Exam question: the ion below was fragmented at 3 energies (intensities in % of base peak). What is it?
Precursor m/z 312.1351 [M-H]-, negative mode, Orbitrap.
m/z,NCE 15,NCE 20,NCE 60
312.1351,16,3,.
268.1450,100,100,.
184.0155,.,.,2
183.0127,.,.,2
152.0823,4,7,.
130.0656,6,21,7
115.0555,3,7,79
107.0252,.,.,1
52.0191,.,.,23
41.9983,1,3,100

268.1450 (C16H18N3O-) rules the low-energy spectrum, and 41.9983 (CNO-) rules the high-energy one.
{"fragments": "268.1450 C16H18N3O-; 130.0656 C9H8N-; 115.0555 C9H7-; 52.0191 C3H2N-; 41.9983 CNO-", "formula": "C17H19N3O3", "smiles": "CCn1ccc(CC(=O)NC2CC(C(=O)O)c3ccccc32)n1"}
